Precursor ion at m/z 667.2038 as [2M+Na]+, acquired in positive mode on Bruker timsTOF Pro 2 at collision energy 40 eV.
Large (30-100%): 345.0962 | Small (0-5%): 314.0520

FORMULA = C17H14N4O3
FRAGMENTS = 345.0962 C17H14N4NaO3+
